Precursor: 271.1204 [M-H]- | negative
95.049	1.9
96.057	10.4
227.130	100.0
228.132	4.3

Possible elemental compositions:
C14H16N4O2 (+1.3 ppm), C11H20ClF3N2 (+3.5 ppm), C9H16F4N4O (+6.1 ppm), C13H20O6 (+6.2 ppm); 21 CHNOPSFCl formulas within 10 ppm
Q: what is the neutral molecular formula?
C14H16N4O2
Main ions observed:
227.130 C13H15N4-, 96.057 C4H6N3-
Predicted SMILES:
c1ccc2c(c1)C(C(=O)O)CN(Cc1nc(C)n[nH]1)C2
Which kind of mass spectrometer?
Bruker timsTOF Pro 2
Which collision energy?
20 eV
CCS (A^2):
164.3
